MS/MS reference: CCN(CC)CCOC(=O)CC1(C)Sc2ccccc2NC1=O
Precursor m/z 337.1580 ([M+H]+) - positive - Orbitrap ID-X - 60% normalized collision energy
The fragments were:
Intense (> 30 %): [72.080 [C4H10N+]	100.112 [C6H14N+]]
Moderate (5–30 %): [44.049 [C2H6N+]	150.037 [C8H8NS+]	178.032 [C9H8NOS+]]
